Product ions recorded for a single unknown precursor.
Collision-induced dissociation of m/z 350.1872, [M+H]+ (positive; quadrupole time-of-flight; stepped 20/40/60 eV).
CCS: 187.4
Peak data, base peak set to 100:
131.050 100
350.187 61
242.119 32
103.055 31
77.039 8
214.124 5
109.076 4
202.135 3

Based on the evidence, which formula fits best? C21H23N3O2
Annotation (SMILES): C=Cc1ccc(C(=O)N2CCCC(C(=O)Nc3ccc(C)cn3)C2)cc1
